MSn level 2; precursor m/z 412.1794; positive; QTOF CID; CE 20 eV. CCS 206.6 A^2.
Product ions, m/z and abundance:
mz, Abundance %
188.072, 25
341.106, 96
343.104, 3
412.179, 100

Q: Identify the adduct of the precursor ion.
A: [M+H]+
Q: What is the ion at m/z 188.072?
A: C11H10NO2+
Q: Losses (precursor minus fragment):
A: C4H9N (pyrrolidine) to 341.106
Q: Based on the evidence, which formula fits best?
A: C23H26ClN3O2
Q: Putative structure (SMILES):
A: CC1(C)C(=O)Nc2cc(C(=O)NCC(c3ccccc3Cl)N3CCCC3)ccc21
Q: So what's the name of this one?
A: N-[2-(2-chlorophenyl)-2-(pyrrolidin-1-yl)ethyl]-3,3-dimethyl-2-oxo-2,3-dihydro-1H-indole-6-carboxamide
